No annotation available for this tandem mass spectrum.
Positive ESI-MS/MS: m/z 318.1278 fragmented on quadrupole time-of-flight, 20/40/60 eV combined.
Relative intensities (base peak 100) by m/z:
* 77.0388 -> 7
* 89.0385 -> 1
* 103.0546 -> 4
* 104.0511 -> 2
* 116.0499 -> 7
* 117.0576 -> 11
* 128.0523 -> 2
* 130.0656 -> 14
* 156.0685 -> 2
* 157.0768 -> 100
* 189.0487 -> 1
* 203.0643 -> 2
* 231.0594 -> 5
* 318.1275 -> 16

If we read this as [M+H]+, the neutral should be 318.1278 - 1.0073 = 317.1205 Da.
10 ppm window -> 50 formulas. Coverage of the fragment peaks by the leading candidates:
C16H19N3O2S +2.3 ppm, 100%
C14H24NO3PS -2.9 ppm, 100%
C14H21FNO4P +4.1 ppm, 100%
C18H20ClNO2 +7.1 ppm, 99%
C9H16FN9OS +7.2 ppm, 100%
While C16H19N3O2S and C14H24NO3PS explain an equal share of the peaks, the assignment goes to C16H19N3O2S (+2.3 ppm, RDBE 9).
Main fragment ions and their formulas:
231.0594 C12H11N2OS+, loss of morpholine (C4H9NO)
157.0768 C10H9N2+, loss of C6H11NO2S
77.0388 C6H5+, loss of C10H15N3O2S; phenyl
Confirmed: O=C(CSCc1ccn(-c2ccccc2)n1)N1CCOCC1 (C16H19N3O2S).
